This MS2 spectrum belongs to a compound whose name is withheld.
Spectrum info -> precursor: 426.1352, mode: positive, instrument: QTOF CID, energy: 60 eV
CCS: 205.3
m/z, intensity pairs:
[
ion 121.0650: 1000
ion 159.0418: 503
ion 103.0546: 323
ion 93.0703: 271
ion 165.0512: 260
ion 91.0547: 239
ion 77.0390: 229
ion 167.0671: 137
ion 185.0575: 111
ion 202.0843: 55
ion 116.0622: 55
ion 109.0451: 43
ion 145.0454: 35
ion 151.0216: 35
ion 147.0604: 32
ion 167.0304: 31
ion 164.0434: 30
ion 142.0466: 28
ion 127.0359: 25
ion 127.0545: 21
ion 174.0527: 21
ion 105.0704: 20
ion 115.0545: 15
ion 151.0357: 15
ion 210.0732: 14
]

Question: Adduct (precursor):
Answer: [M+H]+
Question: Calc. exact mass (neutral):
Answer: 425.1272
Question: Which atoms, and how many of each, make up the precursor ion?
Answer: C21H23F3NO3S+
Question: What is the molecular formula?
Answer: C21H22F3NO3S
Question: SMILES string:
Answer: CCS(=O)(=O)c1ccc(C(C)NC(=O)C2(c3ccc(C(F)(F)F)cc3)CC2)cc1
Question: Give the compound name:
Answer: N-{1-[4-(ethanesulfonyl)phenyl]ethyl}-1-[4-(trifluoromethyl)phenyl]cyclopropane-1-carboxamide
